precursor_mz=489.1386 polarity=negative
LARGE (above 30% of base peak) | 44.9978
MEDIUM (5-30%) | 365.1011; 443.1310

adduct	[M+HCOO]-
candidate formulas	C24H25FO5S (-0.6 ppm), C20H21F5N4S (-0.7 ppm), C18H25ClN4O7 (-1.8 ppm); 135 CHNOPSFCl formulas within 5 ppm
formula	C24H25FO5S
precursor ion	C25H26FO7S-
class	Organooxygen compounds / Carbohydrates and carbohydrate conjugates
groups	alcohol; benzene ring; thiophene; aryl fluoride
name	Canagliflozin
smiles	Cc1ccc(C2OC(CO)C(O)C(O)C2O)cc1Cc1ccc(-c2ccc(F)cc2)s1
instrument	Orbitrap ID-X
collision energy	20% (normalized)
